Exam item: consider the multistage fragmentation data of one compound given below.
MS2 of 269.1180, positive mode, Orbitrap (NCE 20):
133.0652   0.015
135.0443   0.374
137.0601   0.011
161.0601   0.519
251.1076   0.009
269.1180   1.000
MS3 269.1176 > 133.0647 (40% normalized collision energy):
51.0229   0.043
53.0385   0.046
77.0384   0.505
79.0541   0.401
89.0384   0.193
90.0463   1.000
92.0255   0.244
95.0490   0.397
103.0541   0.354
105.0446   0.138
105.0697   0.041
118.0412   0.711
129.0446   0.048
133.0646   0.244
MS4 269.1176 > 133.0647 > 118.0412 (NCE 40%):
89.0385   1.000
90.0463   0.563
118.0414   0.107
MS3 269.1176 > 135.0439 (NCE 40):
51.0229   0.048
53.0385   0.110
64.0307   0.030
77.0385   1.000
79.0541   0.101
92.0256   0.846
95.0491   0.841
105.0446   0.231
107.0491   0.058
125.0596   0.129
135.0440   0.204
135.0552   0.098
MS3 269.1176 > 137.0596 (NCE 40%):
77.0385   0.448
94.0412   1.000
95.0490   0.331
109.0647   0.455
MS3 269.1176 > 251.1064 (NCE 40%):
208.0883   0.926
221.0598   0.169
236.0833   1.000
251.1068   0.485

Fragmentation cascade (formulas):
C17H17O3+ -(C8H8O2)-> C9H9O+ -(CH3)-> C8H6O+
C17H17O3+ -(C9H10O)-> C8H7O2+
C17H17O3+ -(C9H8O)-> C8H9O2+
C17H17O3+ -(H2O)-> C17H15O2+
adduct	[M+H]+
formula	C17H16O3
smiles	COc1ccc(C=CC(=O)c2ccc(OC)cc2)cc1
name	4,4'-Dimethoxychalcone
